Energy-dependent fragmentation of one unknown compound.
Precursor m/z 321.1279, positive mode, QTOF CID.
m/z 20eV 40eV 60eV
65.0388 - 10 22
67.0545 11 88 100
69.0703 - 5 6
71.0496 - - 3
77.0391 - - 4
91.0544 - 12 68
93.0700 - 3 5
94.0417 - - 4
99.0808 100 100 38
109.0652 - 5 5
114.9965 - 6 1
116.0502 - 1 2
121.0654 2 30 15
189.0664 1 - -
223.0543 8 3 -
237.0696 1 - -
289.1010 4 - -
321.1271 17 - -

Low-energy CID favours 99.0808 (C6H11O+), whereas high-energy CID favours 67.0545 (C5H7+).
1. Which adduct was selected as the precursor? [M+H]+
2. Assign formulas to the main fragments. 121.0654 C8H9O+; 99.0808 C6H11O+; 91.0544 C7H7+; 67.0545 C5H7+; 65.0388 C5H5+
3. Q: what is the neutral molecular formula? C16H20N2O3S
4. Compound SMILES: COc1ccccc1Cc1nnc(SC2CCCC2OC)o1
